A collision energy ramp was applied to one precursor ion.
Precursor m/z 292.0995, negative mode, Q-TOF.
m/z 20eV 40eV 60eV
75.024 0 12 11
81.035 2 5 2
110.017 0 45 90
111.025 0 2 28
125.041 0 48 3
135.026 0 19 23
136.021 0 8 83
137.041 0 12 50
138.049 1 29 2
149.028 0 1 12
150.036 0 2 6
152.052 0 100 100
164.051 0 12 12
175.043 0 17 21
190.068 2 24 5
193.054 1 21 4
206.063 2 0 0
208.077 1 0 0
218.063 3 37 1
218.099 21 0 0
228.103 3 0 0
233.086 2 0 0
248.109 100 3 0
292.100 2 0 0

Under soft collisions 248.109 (C14H15FNO2-) leads; under hard collisions 152.052 (C8H7FNO-) leads.
{"adduct": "[M-H]-", "formula": "C15H16FNO4", "smiles": "COc1ccc(C(C)NCc2ccc(C(=O)O)o2)cc1F"}
